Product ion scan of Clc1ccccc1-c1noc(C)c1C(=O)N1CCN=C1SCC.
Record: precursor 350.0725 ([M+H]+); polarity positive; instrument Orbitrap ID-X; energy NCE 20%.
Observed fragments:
131.063 29 C5H11N2S+
178.005 100 C9H5ClNO+
220.016 64 C11H7ClNO2+
263.058 26 C13H12ClN2O2+
350.073 34 C16H17ClN3O2S+
